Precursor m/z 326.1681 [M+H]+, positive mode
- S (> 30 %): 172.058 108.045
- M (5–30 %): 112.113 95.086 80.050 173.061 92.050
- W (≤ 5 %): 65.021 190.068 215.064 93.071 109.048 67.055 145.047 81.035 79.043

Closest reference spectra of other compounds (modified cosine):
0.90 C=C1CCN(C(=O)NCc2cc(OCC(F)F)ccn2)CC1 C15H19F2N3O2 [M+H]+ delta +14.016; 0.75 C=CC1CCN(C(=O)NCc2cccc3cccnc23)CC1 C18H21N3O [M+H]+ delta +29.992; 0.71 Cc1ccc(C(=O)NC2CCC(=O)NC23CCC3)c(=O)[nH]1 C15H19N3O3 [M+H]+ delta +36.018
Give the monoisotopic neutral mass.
325.1602
MolecularFormula:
C16H21F2N3O2
Structure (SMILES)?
O=C(NCc1cc(OCC(F)F)ccn1)N1CC2CCCC2C1
MS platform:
Bruker timsTOF Pro 2
Collision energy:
60 eV
Collision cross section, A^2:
180.9
